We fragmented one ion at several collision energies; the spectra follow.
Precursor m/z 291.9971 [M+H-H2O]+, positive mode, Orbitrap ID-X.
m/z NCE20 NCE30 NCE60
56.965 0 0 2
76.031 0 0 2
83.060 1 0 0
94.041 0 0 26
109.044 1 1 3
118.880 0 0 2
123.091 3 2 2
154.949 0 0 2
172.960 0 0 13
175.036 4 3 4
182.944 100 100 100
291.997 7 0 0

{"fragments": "182.944 C7H4BrO+; 94.041 C6H6O+", "formula": "C13H12BrNO3", "smiles": "O=C(NCC(O)c1ccoc1)c1ccccc1Br"}
